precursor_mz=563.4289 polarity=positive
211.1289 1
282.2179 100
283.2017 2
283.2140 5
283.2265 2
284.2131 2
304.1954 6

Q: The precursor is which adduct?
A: [2M+H]+
Q: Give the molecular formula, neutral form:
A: C15H27N3O2
Q: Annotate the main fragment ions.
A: 282.2179 C15H28N3O2+
Q: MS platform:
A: Bruker timsTOF Pro 2
Q: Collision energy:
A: 20 eV
Q: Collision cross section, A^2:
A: 243.0
